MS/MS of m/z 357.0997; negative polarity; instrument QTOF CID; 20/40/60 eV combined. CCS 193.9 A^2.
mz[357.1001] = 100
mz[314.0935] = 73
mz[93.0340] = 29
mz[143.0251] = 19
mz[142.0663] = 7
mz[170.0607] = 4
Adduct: [M-H]-
Formula: C20H14N4O3
Fragments: 170.0607 C11H8NO-; 143.0251 C8H3N2O-; 142.0663 C10H8N-; 93.0340 C6H5O-
Smiles: O=C(Nc1cccc(-c2nnco2)c1)c1ccc(Oc2ccccc2)nc1
